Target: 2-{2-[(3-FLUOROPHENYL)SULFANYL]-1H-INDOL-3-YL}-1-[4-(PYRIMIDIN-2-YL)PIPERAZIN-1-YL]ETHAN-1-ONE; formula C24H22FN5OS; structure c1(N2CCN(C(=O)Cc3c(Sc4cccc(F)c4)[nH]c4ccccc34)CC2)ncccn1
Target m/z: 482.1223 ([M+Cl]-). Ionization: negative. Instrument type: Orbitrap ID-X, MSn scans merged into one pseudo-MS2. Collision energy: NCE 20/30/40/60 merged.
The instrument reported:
108.0566 13
127.0021 13
160.0224 100
187.0092 5
188.0168 5
222.0722 4
234.0381 4
254.0439 21
272.0546 7
282.0391 52
446.1453 41
